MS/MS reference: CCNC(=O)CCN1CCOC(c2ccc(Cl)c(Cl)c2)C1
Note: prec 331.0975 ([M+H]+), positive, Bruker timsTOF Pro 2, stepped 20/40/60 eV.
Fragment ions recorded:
Major (> 30 %): [244.0297 [C11H12Cl2NO+], 331.0979 [C15H21Cl2N2O2+]]
Moderate (5–30 %): [137.0156 [C8H6Cl+], 158.9768 [C7H5Cl2+], 164.0268 [C9H7ClN+], 172.9924 [C8H7Cl2+], 179.0499, 214.0190 [C10H10Cl2N+]]
Minor (≤ 5 %): [102.0467 [C8H6+], 151.0184, 162.0236 [C10H7Cl+], 178.0426 [C10H9ClN+]]
CCS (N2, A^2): 182.9
